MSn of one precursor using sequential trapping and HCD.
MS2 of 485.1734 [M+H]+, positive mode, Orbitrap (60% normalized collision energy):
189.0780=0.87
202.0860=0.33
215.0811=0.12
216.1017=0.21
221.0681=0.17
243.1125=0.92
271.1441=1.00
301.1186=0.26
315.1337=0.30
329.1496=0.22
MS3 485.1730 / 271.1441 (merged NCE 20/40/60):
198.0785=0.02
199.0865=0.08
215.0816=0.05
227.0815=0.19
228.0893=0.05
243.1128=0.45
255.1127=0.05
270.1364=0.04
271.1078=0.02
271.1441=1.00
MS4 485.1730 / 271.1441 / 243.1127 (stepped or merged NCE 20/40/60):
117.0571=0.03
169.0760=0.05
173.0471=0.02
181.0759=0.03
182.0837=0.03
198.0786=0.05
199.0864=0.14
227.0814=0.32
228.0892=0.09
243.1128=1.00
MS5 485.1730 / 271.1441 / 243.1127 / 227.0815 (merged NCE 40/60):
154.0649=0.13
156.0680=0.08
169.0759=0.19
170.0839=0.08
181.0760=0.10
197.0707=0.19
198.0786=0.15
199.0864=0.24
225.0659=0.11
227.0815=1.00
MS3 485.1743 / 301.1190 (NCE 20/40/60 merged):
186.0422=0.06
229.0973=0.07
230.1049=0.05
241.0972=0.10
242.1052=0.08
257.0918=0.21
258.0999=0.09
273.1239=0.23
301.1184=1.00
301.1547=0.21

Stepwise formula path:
C25H29N2O6S+, minus C9H10O4S gives C16H19N2O2+, minus C2H4 gives C14H15N2O2+, minus CH4 gives C13H11N2O2+
C25H29N2O6S+, minus C9H12O2S gives C16H17N2O4+
- Elemental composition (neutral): C25H28N2O6S
- SMILES: c12cc(OC)c(OC)cc1ncc(S(=O)(=O)c1ccccc1)c2N1CCCC(C(=O)OCC)C1
